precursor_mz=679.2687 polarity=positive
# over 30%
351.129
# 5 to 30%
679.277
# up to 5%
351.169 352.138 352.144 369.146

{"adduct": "[2M+Na]+", "formula": "C16H19F3N2O2", "instrument": "Bruker timsTOF Pro 2", "collision_energy": "20/40/60 eV combined", "ccs": "261.6"}
